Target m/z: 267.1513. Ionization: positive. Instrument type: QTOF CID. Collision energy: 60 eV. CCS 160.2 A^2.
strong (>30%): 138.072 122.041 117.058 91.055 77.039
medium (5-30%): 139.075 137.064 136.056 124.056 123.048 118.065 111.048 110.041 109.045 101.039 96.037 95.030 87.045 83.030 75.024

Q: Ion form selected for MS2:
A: [M+H]+
Q: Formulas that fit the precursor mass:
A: C11H20F2N2O3 (-0.7 ppm), C7H19FN8S (+1.1 ppm), C12H24FO3P (-2.6 ppm), C14H19FN2O2 (+3.6 ppm), C14H22N2OS (-4.7 ppm); 13 CHNOPSFCl formulas within 10 ppm
Q: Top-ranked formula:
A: C14H19FN2O2
Q: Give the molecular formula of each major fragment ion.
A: 138.072 C8H9FN+, 122.041 C7H5FN+, 117.058 C8H7N+
Q: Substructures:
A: carboxylic acid; tertiary amine; aniline nitrogen; benzene ring; piperazine; aryl fluoride
Q: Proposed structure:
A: O=C(O)CCCN1CCN(c2ccccc2F)CC1
Q: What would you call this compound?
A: 4-[4-(2-fluorophenyl)piperazin-1-yl]butanoic acid
